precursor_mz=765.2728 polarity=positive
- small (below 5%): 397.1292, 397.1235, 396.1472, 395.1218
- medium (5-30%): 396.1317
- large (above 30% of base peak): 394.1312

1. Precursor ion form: [2M+Na]+
2. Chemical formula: C18H21N5O2S
3. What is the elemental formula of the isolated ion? C36H42N10NaO4S2+
4. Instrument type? Bruker timsTOF Pro 2
5. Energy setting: 40 eV
6. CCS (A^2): 269.1
